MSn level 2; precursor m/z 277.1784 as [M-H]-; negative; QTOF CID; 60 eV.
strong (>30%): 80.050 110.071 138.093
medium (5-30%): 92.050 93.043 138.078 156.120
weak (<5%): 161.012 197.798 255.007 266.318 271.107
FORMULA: C13H22N6O
GROUPS: amide, tertiary amine, piperidine, pyrrolidine
SMILES: CN1CCC(CC(=O)N2CCCC2c2nnn[nH]2)CC1
